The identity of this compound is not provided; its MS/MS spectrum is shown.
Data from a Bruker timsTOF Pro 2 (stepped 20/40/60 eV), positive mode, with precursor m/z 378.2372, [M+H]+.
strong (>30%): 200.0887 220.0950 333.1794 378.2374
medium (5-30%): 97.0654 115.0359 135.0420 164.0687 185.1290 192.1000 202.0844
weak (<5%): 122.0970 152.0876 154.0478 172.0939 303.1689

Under [M+H]+, neutral M equals 378.2372 - 1.0073 = 377.2299 Da.
Within 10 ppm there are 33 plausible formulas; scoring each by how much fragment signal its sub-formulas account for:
C13H28FN9O3 0.0 ppm, 100%
C18H30F3N3O2 +2.4 ppm, 100%
C16H27N9O2 +3.1 ppm, 100%
C18H33F2N3OS -3.5 ppm, 85%
C16H35N5OS2 +4.3 ppm, 88%
Coverage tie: C18H30F3N3O2 and C16H27N9O2. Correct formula C18H30F3N3O2, mass error +2.4 ppm, RDBE 4.
Interpreting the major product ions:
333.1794 C16H24F3N2O2+, loss of dimethylamine or ethylamine (C2H7N)
220.0950 C10H13F3NO+, loss of C8H18N2O
200.0887 C10H12F2NO+, loss of C8H19FN2O
192.1000 C9H13F3N+, loss of C9H18N2O2
97.0654 C6H9O+, loss of C12H22F3N3O
Likely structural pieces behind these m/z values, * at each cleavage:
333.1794 *C1(CNC(=O)N2CCC(C(F)(F)F)C3(CCC3)C2)CCOCC1
220.0950 *C(=O)N1CCC(C(F)(F)F)C2(CCC2)C1
192.1000 *N1CCC(C(F)(F)F)C2(CCC2)C1
97.0654 *CC1(*)CCOCC1
Final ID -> CN(C)C1(CNC(=O)N2CCC(C(F)(F)F)C3(CCC3)C2)CCOCC1 | C18H30F3N3O2
